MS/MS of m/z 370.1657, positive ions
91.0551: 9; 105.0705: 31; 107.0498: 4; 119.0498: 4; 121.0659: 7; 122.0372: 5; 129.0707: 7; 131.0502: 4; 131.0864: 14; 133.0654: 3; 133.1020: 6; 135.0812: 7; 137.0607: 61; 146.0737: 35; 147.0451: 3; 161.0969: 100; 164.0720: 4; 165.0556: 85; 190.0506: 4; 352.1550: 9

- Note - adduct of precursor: [M+H]+
- Give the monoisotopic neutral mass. 369.1576
- Possible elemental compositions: C16H26F3NO3S (-0.3 ppm), C21H23NO5 (+2.2 ppm), C11H27N7O3S2 (-8.8 ppm); 66 CHNOPSFCl formulas within 10 ppm
- Provide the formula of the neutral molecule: C21H23NO5
- Can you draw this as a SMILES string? COc1cc(C2(C(=O)NCc3ccc(C(=O)O)c(OC)c3)CC2)ccc1C
- Instrument: Bruker timsTOF Pro 2
- Collision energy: 40 eV
- Collision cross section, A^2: 197.5
